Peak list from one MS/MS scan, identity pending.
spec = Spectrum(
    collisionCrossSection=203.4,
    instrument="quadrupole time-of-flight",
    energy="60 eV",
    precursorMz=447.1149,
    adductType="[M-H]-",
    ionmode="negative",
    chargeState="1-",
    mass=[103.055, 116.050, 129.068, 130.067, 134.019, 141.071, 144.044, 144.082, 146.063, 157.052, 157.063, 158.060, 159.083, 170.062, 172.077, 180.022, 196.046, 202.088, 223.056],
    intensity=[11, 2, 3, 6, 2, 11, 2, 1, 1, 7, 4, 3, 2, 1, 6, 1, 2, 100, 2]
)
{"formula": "C22H25ClN2O4S", "name": "2-[4-(2-chlorophenyl)oxane-4-carbonyl]-N-methyl-1,2,3,4-tetrahydroisoquinoline-5-sulfonamide", "smiles": "C1CC(C(=O)N2CCc3c(cccc3S(=O)(=O)NC)C2)(c2ccccc2Cl)CCO1"}
